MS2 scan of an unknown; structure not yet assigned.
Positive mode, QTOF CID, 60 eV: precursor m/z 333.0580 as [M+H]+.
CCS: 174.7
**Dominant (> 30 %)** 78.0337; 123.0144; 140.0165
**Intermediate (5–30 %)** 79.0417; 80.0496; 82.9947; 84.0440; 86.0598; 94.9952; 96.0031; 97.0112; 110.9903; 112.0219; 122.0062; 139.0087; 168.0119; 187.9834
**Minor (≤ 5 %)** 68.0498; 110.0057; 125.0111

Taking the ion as [M+H]+, the neutral mass is 333.0580 - 1.0073 = 332.0507 Da.
The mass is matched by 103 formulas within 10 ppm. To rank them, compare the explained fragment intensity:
C11H14FN4O3PS -0.3 ppm, 100%
C10H10F2N6O3S +1.2 ppm, 100%
C12H16N2O5S2 +2.0 ppm, 100%
C14H13N4O2PS +3.1 ppm, 100%
Fragment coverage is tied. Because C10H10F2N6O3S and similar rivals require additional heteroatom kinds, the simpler C12H16N2O5S2 is chosen (+2.0 ppm; RDBE 6).
Consistent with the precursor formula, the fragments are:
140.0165 C6H6NOS+, loss of C6H11NO4S
123.0144 C6H5NS+, loss of C6H12NO5S
122.0062 C6H4NS+, loss of C6H13NO5S
112.0219 C5H6NS+, loss of C7H11NO5S
94.9952 C5H3S+, loss of C7H14N2O5S
80.0496 C5H6N+, loss of C7H11NO5S2
78.0337 C5H4N+, loss of C7H13NO5S2
Matched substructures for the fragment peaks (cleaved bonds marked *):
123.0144 *CSc1ccc(*)cn1
122.0062 *CSc1ccc(*)cn1
112.0219 *Sc1ccc(*)cn1
80.0496 *c1ccc(*)nc1
The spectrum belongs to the C12H16N2O5S2 compound COC(=O)CSc1ccc(S(=O)(=O)N2CCOCC2)cn1.
